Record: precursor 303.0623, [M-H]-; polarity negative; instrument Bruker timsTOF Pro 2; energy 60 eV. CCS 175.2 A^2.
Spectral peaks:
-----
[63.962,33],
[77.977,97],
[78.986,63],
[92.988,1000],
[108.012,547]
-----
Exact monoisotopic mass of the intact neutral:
304.0693
Which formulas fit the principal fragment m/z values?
108.012 C2H6NO2S-; 92.988 CH3NO2S-; 77.977 CH2O2S-
Fragment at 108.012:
C2H6NO2S-
Which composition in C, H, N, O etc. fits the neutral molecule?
C12H14F2N2O3S
Compound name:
N-[2-(2,3-difluorophenyl)cyclopropyl]-2-(methylsulfamoyl)acetamide
Report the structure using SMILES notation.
CNS(=O)(=O)CC(=O)NC1CC1c1cccc(F)c1F
